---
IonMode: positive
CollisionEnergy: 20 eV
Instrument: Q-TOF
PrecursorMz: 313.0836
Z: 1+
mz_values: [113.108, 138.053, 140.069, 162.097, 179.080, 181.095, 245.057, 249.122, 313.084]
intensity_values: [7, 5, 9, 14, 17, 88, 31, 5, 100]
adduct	[M+H]+
neutral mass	312.0755
formula	C11H15F3N2O3S
rdbe	4
groups	tertiary amine; sulfonamide; piperazine; furan; trifluoromethyl
name	1-(furan-2-sulfonyl)-4-(1,1,1-trifluoropropan-2-yl)piperazine
smiles	CC(N1CCN(S(=O)(=O)c2ccco2)CC1)C(F)(F)F
